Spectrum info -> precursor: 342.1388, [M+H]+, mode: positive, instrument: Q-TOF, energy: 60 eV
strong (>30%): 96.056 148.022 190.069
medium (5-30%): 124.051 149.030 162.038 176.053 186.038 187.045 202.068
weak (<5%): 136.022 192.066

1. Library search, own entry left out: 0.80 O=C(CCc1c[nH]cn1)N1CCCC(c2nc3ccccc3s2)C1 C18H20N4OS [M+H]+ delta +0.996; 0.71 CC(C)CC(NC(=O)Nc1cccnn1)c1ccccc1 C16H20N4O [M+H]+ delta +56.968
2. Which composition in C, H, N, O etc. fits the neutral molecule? C17H19N5OS
3. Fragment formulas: 190.069 C11H12NS+; 149.030 C8H7NS+; 148.022 C8H6NS+; 124.051 C5H6N3O+; 96.056 C4H6N3+
4. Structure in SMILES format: O=C(CCc1nnc[nH]1)N1CCCC(c2nc3ccccc3s2)C1
5. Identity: 1-[3-(1,3-benzothiazol-2-yl)piperidin-1-yl]-3-(4H-1,2,4-triazol-3-yl)propan-1-one
